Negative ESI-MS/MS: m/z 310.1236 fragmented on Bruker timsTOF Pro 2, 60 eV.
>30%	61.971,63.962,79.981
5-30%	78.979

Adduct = [M-H]-
Candidate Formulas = C14H21N3O3S (+1.7 ppm), C11H20ClF2N5O (-5.0 ppm), C10H23ClN5O2P (+9.9 ppm), C9H19F2N7OS (-10.0 ppm); 35 CHNOPSFCl formulas within 10 ppm
Formula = C14H21N3O3S
Smiles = CC1CCCCN1C(=O)c1ccc(CNS(N)(=O)=O)cc1
